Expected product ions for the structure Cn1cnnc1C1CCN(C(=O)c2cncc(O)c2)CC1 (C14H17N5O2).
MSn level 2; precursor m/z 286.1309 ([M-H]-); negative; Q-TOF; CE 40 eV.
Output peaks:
Mass: 93.0218 94.0294 149.0356 163.0518 228.0774 230.0933 284.1161 286.1313
rel. int.: 0.14 0.42 0.20 0.22 0.20 1.00 0.30 0.50
annotation: - [C5H4NO-] [C7H5N2O2-] [C8H7N2O2-] - - - [C14H16N5O2-]
